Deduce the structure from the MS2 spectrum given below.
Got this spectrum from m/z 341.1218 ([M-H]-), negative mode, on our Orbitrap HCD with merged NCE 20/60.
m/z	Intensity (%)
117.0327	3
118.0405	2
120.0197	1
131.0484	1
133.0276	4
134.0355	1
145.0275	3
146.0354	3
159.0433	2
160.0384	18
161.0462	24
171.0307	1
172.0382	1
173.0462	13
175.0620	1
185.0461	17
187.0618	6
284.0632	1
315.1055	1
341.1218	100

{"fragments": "185.0461 C9H5N4O-; 161.0462 C7H5N4O-; 160.0384 C7H4N4O-", "formula": "C18H16F2N4O", "rdbe": "12", "smiles": "O=c1[nH]cnc2c(N3CCC(c4ccc(F)c(F)c4)CC3)nccc12"}
